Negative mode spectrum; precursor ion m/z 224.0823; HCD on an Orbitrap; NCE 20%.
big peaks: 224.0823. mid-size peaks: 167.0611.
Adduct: [M-H]-
Neutral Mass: 225.0902
Candidate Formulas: C13H11N3O (-2.8 ppm), C8H11F4N3 (+3.0 ppm), C6H8FN9 (+4.0 ppm), C5H13ClFN7 (-4.1 ppm)
Formula: C13H11N3O
Fragments: 167.0611 C11H7N2-
Class: Pyridoindoles
Smiles: CNC(=O)c1cc2c(cn1)[nH]c1ccccc12
